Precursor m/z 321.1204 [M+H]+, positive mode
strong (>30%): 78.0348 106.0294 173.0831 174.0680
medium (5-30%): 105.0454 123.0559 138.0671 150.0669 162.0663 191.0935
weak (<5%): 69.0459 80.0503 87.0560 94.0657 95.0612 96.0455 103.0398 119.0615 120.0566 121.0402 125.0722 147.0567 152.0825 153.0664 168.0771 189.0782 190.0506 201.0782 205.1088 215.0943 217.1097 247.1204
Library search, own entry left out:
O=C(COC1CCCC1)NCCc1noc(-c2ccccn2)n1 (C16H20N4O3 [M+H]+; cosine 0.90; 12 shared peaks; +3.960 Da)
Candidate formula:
C14H16N4O5
Best-matching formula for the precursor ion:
C14H17N4O5+
Predicted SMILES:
COC(C)(C(=O)O)C(=O)NCCc1noc(-c2ccccn2)n1
Instrument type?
Bruker timsTOF Pro 2
Collision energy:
40 eV
CCS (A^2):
165.6
